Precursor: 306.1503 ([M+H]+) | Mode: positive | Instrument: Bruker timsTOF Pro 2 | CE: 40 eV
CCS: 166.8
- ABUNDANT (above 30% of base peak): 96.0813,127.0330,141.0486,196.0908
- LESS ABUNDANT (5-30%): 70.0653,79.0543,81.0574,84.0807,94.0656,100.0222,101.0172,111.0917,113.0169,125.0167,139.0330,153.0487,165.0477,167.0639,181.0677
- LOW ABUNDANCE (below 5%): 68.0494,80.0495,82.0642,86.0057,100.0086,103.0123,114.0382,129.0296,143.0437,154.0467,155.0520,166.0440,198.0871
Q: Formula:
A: C13H19N7S
Q: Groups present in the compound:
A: tertiary amine, piperazine, thiazole
Q: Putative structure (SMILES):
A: CC1CN(Cc2nnnn2C2CC2)CCN1c1nccs1
